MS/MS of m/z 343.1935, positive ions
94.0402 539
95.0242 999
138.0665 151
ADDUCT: [M+H]+
CANDIDATE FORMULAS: C19H23FN4O (+1.9 ppm), C9H21F3N10O (+3.0 ppm), C10H27ClN8O3 (-9.5 ppm); 42 CHNOPSFCl formulas within 10 ppm
FORMULA: C19H23FN4O
GROUPS: amide, secondary amine, benzene ring, piperazine, pyrazole, aryl fluoride
SMILES: C1CCCC1n1nccc1C(=O)N1CCNCC1c1cccc(F)c1
INSTRUMENT: Bruker timsTOF Pro 2
COLLISION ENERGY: 60 eV
CCS: 188.9
